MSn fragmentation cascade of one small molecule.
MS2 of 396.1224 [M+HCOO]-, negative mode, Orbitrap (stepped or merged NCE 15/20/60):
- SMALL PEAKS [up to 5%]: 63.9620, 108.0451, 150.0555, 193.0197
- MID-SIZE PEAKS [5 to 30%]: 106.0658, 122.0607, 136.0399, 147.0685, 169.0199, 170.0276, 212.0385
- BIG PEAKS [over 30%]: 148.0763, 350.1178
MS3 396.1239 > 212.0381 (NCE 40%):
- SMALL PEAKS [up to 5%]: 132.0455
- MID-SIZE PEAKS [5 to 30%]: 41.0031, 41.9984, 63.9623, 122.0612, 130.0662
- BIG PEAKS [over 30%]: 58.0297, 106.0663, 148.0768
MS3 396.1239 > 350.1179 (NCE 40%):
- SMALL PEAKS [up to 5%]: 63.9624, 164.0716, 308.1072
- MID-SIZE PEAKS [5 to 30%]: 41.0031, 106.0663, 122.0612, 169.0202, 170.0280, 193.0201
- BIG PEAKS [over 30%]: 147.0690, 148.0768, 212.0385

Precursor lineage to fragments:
C17H22N3O6S- -(C8H12N2O3)-> C9H10NO3S-
C17H22N3O6S- -(CH2O2)-> C16H20N3O4S-
{"formula": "C16H21N3O4S", "smiles": "CC(=O)Nc1cc(S(=O)(=O)N2CCN(C3CC3)C(=O)C2)ccc1C"}
